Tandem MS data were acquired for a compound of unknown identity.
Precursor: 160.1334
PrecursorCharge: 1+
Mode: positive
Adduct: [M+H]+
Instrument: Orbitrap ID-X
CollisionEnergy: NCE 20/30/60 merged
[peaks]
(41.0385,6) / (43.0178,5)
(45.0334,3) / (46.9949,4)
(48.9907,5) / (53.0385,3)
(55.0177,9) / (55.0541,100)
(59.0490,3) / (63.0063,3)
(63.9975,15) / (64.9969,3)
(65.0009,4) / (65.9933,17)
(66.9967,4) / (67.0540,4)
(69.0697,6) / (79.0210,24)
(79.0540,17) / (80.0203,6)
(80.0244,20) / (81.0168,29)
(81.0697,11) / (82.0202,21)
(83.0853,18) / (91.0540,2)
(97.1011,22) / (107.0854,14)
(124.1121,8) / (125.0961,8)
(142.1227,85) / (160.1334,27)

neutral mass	159.1259
precursor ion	C8H18NO2+
fragments	142.1227 C8H16NO+, 97.1011 C7H13+, 83.0853 C6H11+, 79.0540 C6H7+, 55.0541 C4H7+
neutral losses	H2O (water) to 142.1227
formula	C8H17NO2
rdbe	1
class	Fatty acids and conjugates
groups	carboxylic acid; primary amine; long alkyl chain
smiles	C(CCCCCCN)C(=O)O
name	8-Aminooctanoic acid
